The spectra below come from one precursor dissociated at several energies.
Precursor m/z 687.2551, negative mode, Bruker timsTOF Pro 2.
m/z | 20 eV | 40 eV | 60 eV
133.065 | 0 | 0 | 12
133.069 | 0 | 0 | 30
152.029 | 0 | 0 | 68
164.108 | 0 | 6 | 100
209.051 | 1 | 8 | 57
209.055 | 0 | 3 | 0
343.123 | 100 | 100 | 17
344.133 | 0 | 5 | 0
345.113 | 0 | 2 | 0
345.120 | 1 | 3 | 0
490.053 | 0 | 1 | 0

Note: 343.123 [C17H19N4O2S-] is the top peak at low CE, replaced by 164.108 [C10H14NO-] once the energy is high.
Q: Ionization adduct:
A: [2M-H]-
Q: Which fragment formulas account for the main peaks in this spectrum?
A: 343.123 C17H19N4O2S-; 209.051 C8H9N4OS-; 164.108 C10H14NO-; 152.029 C6H6N3S-; 133.065 C9H9O-
Q: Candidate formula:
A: C17H20N4O2S
Q: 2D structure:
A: CC(Cc1ccc(O)cc1)N(C)C(=O)NCc1cn2ccsc2n1
